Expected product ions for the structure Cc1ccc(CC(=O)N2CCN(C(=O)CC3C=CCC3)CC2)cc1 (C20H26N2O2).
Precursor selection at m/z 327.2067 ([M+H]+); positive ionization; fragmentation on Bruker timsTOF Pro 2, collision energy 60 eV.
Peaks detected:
67.055|8
77.039|15
79.055|20
81.070|6
85.077|3
87.092|37
103.054|10
105.070|100
CCS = 183.4
